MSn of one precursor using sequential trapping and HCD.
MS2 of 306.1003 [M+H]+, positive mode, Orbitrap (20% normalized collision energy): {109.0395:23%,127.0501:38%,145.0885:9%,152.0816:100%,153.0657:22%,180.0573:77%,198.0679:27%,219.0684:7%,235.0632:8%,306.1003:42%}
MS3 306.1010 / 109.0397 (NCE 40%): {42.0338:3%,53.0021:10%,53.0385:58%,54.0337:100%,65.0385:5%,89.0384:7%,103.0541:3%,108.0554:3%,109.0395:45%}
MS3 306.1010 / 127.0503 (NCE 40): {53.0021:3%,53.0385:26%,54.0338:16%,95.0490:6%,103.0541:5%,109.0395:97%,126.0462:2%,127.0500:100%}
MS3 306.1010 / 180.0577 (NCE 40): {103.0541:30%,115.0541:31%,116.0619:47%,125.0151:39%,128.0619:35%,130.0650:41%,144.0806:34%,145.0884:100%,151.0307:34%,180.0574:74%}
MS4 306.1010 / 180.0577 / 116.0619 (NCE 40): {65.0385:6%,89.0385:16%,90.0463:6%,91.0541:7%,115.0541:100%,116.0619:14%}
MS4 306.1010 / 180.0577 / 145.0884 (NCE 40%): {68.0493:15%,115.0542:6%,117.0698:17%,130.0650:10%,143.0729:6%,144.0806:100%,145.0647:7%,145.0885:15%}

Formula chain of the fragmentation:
C15H17ClN3O2+, minus C10H12ClNO gives C5H5N2O+
C15H17ClN3O2+, minus C5H6N2O2 gives C10H11ClN+, minus CH3ClN gives C9H8+
C15H17ClN3O2+, minus C5H6N2O2 gives C10H11ClN+, minus Cl gives C10H11N+
Q: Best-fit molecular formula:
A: C15H16ClN3O2
Q: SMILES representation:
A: N1(C(=O)c2cc(C)[nH]n2)CCOC(c2ccc(Cl)cc2)C1
